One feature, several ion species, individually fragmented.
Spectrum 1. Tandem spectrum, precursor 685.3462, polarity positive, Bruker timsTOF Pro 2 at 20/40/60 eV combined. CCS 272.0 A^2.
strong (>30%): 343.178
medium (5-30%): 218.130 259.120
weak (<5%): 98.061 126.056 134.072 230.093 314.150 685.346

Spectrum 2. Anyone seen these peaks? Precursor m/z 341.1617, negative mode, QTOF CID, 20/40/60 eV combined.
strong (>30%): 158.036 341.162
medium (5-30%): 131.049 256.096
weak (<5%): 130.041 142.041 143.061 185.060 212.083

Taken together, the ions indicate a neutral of 342.1695 from 685.3462 as [2M+H]+, 342.1690 from 341.1617 as [M-H]-.
Q: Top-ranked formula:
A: C18H22N4O3
Q: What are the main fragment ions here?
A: from the [2M+H]+ precursor, 343.178 C18H23N4O3+; 259.120 C13H15N4O2+; 218.130 C12H16N3O+
Q: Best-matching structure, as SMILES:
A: C1NC(=O)CCC1C(=O)Nc1ccc(-c2noc(C(C)(C)C)n2)cc1
